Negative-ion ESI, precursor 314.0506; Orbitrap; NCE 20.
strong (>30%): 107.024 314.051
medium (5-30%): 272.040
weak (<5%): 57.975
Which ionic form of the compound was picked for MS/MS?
[M-H]-
Composition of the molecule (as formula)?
C14H10FN5OS
Which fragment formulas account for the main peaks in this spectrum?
272.040 C12H7FN5S-
Write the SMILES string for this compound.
Cc1oncc1-c1nn2c(Cc3ccccc3F)nnc2s1
